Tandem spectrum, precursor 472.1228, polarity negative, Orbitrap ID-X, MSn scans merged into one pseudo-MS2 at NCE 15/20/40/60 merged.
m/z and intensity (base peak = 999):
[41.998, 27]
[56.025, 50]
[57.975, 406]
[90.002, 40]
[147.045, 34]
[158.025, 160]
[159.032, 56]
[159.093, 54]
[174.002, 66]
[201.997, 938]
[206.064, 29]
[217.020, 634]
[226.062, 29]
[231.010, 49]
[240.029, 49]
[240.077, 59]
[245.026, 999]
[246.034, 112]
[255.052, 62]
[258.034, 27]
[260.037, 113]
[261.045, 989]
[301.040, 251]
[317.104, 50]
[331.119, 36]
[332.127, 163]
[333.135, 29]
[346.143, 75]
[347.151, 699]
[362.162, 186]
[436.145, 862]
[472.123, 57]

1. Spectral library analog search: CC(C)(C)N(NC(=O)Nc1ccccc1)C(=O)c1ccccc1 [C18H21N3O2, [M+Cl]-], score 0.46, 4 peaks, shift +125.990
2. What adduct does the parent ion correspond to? [M+Cl]-
3. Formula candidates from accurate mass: C20H17F2N9O (+2.3 ppm), C22H23N5O3S (+2.8 ppm), C18H23N5O8 (-2.9 ppm), C15H23F3N7O3P (-4.1 ppm); 95 CHNOPSFCl formulas within 5 ppm
4. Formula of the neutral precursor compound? C22H23N5O3S
5. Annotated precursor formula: C22H23ClN5O3S-
6. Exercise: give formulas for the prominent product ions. 436.145 C22H22N5O3S-; 261.045 C11H9N4O2S-; 57.975 CNS-
7. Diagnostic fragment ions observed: 41.998 = cyanate
8. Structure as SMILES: COc1cccc2cc(-c3nnc(SCC(=O)Nc4ccccc4C(C)C)n3N)oc12
9. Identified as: 2-{[4-amino-5-(7-methoxy-1-benzofuran-2-yl)-4H-1,2,4-triazol-3-yl]sulfanyl}-N-[2-(propan-2-yl)phenyl]acetamide
